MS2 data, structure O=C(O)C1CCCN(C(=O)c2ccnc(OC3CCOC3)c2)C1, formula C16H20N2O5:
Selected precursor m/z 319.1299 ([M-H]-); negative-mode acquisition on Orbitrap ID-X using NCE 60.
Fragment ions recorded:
BIG PEAKS (> 30 %): 94.0293 [C5H4NO-]; 93.0215 [C5H3NO-]
MID-SIZE PEAKS (5–30 %): 143.0244 [C8H3N2O-]; 134.0605 [C8H8NO-]; 118.0294 [C7H4NO-]; 109.0164 [C5H3NO2-]; 106.0656 [C7H8N-]; 96.0086 [C4H2NO2-]; 68.0137 [C3H2NO-]; 41.9981 [CNO-]
SMALL PEAKS (≤ 5 %): 100.0190 [C7H2N-]
